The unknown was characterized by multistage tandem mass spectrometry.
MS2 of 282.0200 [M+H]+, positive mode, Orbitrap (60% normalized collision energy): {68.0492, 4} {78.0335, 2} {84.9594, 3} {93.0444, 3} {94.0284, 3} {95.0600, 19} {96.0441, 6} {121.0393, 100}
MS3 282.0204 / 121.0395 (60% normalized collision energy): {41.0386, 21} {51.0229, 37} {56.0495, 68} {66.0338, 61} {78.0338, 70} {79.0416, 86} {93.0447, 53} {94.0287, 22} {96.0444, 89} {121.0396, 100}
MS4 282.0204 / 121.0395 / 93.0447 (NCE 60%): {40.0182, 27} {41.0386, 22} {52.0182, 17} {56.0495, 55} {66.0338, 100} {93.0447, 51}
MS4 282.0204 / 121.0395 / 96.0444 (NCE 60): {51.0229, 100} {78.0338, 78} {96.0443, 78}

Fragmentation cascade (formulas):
C12H10Cl2N3O+, minus C6H5Cl2N gives C6H5N2O+, minus CO gives C5H5N2+
1. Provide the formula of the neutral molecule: C12H9Cl2N3O
2. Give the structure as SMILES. O=C(Nc1cccnc1)Nc1cc(Cl)ccc1Cl
